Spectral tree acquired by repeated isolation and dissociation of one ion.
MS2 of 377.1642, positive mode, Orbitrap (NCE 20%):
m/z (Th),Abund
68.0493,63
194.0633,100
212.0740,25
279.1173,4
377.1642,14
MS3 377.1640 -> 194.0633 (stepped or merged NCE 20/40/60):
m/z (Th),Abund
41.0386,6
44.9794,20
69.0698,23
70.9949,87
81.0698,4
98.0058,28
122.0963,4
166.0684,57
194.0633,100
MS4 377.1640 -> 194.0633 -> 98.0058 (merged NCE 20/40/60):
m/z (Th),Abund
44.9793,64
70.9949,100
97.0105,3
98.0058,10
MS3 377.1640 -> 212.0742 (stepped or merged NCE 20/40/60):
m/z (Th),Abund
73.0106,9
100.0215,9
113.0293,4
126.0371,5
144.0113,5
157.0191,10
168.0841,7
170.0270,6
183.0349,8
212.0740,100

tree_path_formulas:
C18H25N4O3S+ -(C8H13N3O2)-> C10H12NOS+ -(C6H8O)-> C4H4NS+
- How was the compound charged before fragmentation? [M+H]+
- What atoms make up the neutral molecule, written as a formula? C18H24N4O3S
- SMILES: CCc1nnc(C2CC(O)CN2C(=O)c2sc(C3CCCC3)nc2C)o1
